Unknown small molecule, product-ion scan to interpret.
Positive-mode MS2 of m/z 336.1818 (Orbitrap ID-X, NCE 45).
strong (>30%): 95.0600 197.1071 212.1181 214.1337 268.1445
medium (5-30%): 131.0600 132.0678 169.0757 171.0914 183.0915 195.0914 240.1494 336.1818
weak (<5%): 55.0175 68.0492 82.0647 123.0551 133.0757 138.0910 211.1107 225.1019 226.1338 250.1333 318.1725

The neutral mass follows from [M+H]+ as 336.1818 - 1.0073 = 335.1745 Da.
13 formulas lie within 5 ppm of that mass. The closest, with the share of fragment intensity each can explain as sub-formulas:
C19H21N5O -0.3 ppm, 99%
C11H23ClFN9 -1.1 ppm, 88%
C16H22FN5O2 -3.7 ppm, 80%
m/z 55.0175 is explained by C19H21N5O as C3H3O+; no subformula of C11H23ClFN9 matches it.
Note: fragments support C19H21N5O best. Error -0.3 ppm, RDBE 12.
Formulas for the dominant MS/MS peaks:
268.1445 C16H18N3O+, loss of C3H4N2
240.1494 C15H18N3+, loss of C4H4N2O
214.1337 C13H16N3+, loss of C6H6N2O
212.1181 C13H14N3+, loss of C6H8N2O
197.1071 C13H13N2+, loss of C6H9N3O
195.0914 C13H11N2+, loss of C6H11N3O
183.0915 C12H11N2+, loss of C7H11N3O
169.0757 C11H9N2+, loss of C8H13N3O
95.0600 C5H7N2+, loss of C14H15N3O
Give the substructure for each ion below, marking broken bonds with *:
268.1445 *C(C)C(=O)N1CCC(c2ccc3cccnc3n2)CC1
214.1337 *N1CCC(c2ccc3cccnc3n2)CC1
212.1181 *N1CCC(c2ccc3cccnc3n2)CC1
197.1071 *CCC(CC*)c1ccc2cccnc2n1
Spectrum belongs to 1-[4-(1,8-naphthyridin-2-yl)piperidin-1-yl]-2-(1H-pyrazol-1-yl)propan-1-one (C19H21N5O); structure given as CC(C(=O)N1CCC(c2ccc3cccnc3n2)CC1)n1cccn1.
Stereochemical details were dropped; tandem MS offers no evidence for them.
